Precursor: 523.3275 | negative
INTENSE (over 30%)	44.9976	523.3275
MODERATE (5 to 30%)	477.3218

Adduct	[M+HCOO]-
Neutral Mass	478.3294
Formula	C28H46O6
Fragments	477.3218 C28H45O6-
Neutral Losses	CH2O2 (formic acid from the adduct) to 477.3218
Class	Lipids and lipid-like molecules > Steroids and steroid derivatives > Bile acids, alcohols and derivatives
Smiles	CC(C)C(C)CC(O)C(C)(O)C1CCC2(O)C3=CC(=O)C4CC(O)C(O)CC4(C)C3CCC12C
Instrument	Orbitrap ID-X
Collision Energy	NCE 20
